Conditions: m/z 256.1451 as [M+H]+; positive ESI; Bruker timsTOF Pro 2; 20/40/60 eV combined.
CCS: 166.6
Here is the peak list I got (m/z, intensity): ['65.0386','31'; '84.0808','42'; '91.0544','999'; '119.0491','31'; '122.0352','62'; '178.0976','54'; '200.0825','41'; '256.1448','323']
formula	C15H17N3O
smiles	N#Cc1nc(Cc2ccccc2)oc1NCC(C)C
